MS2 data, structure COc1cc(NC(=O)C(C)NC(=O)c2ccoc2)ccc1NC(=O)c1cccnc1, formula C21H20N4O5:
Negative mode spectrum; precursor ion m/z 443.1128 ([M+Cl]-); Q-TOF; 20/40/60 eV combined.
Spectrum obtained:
121.041=19% C6H5N2O-; 136.039=4% C7H6NO2-; 149.034=5% C7H5N2O2-; 164.036=11% C8H6NO3-; 175.015=6%; 227.071=34%; 242.093=38% C13H12N3O2-; 254.056=16%; 407.138=100% C21H19N4O5-
Ion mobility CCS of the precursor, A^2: 214.2
